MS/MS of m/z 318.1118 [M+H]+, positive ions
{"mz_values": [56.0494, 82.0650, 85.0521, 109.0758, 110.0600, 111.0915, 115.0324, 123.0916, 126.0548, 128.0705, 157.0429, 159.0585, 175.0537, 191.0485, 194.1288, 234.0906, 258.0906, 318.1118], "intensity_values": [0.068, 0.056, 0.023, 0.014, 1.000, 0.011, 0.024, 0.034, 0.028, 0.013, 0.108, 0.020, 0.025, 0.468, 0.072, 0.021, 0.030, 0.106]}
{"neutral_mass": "317.1045", "formula": "C12H19N3O5S", "fragments": "157.0429 C6H9N2OS+; 110.0600 C6H8NO+; 56.0494 C3H6N+", "smiles": "CCn1cc(S(=O)(=O)N2CCOC(CC(=O)O)C2)nc1C", "instrument": "Orbitrap ID-X", "collision_energy": "NCE 30%"}
